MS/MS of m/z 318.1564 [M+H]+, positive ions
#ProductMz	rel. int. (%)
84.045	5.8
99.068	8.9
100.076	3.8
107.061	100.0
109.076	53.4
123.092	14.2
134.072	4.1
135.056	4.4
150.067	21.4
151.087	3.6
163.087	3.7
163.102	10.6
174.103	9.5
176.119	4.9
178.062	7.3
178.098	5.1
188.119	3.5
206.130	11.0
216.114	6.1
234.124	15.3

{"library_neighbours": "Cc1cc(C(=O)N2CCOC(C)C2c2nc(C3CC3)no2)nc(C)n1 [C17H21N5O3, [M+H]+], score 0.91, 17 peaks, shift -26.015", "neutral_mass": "317.1488", "formula": "C15H19N5O3", "rdbe": "9", "smiles": "Cc1cc(C(=O)N2CCOC(C)C2c2nc(C)no2)nc(C)n1", "instrument": "Bruker timsTOF Pro 2", "collision_energy": "40 eV", "ccs": "173.3"}
